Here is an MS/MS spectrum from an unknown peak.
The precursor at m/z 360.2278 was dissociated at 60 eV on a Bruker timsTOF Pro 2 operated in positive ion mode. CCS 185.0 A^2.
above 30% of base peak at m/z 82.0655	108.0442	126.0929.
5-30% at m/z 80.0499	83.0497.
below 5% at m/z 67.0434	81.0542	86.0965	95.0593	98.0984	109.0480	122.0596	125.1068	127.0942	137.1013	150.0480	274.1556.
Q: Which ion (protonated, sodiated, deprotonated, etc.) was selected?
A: [M+H]+
Q: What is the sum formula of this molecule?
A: C20H29N3O3
Q: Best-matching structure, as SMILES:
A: c1(CCC(=O)N2CCC(CC(=O)NC3CCCC3)CC2)ccc(=O)[nH]c1
